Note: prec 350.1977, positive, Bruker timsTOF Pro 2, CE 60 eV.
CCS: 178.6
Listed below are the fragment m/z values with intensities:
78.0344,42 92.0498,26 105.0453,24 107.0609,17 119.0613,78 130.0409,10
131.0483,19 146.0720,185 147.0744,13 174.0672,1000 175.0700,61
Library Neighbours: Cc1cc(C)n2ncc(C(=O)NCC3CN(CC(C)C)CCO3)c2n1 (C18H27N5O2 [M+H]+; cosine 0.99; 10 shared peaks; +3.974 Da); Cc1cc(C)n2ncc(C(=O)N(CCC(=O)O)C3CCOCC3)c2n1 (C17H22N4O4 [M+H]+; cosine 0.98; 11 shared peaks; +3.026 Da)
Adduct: [M+H]+
Neutral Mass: 349.1903
Candidate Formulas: C12H25ClFN9 (-0.4 ppm), C20H23N5O (+0.5 ppm), C17H32FNOS2 (-1.5 ppm), C17H27N5OS (-9.2 ppm); 30 CHNOPSFCl formulas within 10 ppm
Formula: C20H23N5O
Groups: amide, aniline nitrogen, benzene ring, piperidine, pyrazole, pyrimidine
Name: 1-{5,7-dimethylpyrazolo[1,5-a]pyrimidine-3-carbonyl}-N-phenylpiperidin-3-amine
Smiles: Cc1cc(C)n2ncc(C(=O)N3CCCC(Nc4ccccc4)C3)c2n1
